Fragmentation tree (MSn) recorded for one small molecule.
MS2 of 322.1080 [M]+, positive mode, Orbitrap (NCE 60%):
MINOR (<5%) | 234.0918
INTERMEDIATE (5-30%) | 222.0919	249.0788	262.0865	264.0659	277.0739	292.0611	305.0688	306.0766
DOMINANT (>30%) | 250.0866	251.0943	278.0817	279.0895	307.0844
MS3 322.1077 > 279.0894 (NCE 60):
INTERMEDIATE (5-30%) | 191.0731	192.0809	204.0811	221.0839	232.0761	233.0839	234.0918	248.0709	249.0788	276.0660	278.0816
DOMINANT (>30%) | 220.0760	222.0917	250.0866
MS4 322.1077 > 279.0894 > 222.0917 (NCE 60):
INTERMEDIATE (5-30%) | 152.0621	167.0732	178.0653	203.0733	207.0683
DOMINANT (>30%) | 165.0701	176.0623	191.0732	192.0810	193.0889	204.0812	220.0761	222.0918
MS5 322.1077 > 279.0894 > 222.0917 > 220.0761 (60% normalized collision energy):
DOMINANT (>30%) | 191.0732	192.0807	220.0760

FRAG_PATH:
C19H16NO4+ -(C2H3O)-> C17H13NO3+ -(C2HO2)-> C15H12NO+ -(H2)-> C15H10NO+
{"formula": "C19H16NO4+", "class": "Alkaloids and derivatives / Protoberberine alkaloids and derivatives", "np_class": "Alkaloids / Tyrosine alkaloids", "name": "Groenlandicine", "smiles": "COc1cc2c(cc1O)CC[n+]1cc3c4c(ccc3cc1-2)OCO4", "reported_from": "Coptis trifolia, Coptis japonica"}
